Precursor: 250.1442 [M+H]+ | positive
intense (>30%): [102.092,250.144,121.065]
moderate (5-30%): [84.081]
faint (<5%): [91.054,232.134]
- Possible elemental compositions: C7H19N7OS (-1.0 ppm), C14H19NO3 (+1.7 ppm), C12H21F2NS (+2.6 ppm), C11H20FNO4 (-2.9 ppm), C7H16FN7O2 (+7.9 ppm); 8 CHNOPSFCl formulas within 10 ppm
- So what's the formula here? C14H19NO3
- Fragment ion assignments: 121.065 C8H9O+; 102.092 C5H12NO+; 84.081 C5H10N+
- Anything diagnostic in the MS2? 91.054 = benzyl/tropylium; 84.081 = tetrahydropyridinium (piperidine type)
- Structure, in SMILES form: COc1ccccc1CC(=O)N1CCCC(O)C1
- Which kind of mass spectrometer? Bruker timsTOF Pro 2
- Collision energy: 20 eV
- CCS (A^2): 154.1
